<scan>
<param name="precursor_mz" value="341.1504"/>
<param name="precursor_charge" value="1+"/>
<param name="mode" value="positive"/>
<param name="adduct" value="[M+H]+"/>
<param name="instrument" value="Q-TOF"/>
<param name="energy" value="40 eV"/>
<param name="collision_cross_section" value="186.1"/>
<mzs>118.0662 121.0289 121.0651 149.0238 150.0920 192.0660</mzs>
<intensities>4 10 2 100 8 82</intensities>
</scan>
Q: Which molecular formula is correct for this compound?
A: C19H20N2O4
Q: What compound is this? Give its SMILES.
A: O(C)c1ccccc1C1CNCCN1C(=O)c1ccc(C(=O)O)cc1
Q: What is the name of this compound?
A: 4-[2-(2-methoxyphenyl)piperazine-1-carbonyl]benzoic acid
